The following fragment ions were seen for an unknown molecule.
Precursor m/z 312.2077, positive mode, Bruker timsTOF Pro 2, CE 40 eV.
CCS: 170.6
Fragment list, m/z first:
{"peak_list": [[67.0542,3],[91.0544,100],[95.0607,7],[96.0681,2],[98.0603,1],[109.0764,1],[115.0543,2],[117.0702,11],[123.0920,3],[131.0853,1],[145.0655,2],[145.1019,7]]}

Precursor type [M+H]+; M(neutral) = 312.2077 - 1.0073 = 311.2004 Da.
16 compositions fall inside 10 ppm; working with C19H25N3O (+2.1 ppm; RDBE 9).
The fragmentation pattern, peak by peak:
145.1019 C11H13+, loss of C8H13N3O
117.0702 C9H9+, loss of C10H17N3O
95.0607 C5H7N2+, loss of C14H19NO
91.0544 C7H7+, loss of C12H19N3O; benzyl/tropylium
67.0542 C5H7+, loss of C14H19N3O
The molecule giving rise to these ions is C1CCC1(Cc1ccccc1)C(=O)NCCCc1cnn(C)c1 (C19H25N3O).
